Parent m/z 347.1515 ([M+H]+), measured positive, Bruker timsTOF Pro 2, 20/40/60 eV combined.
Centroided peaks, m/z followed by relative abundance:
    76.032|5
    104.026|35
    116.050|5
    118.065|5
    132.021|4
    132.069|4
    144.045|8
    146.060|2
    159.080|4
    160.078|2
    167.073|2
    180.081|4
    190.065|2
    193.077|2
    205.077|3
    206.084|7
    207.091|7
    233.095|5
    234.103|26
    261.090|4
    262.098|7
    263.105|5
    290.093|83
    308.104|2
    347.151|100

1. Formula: C20H18N4O2
2. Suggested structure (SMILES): O=C(Nc1cccc(-n2ccnc2)c1)c1ccc(C(=O)NC2CC2)cc1
3. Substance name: N1-cyclopropyl-N4-[3-(1H-imidazol-1-yl)phenyl]benzene-1,4-dicarboxamide
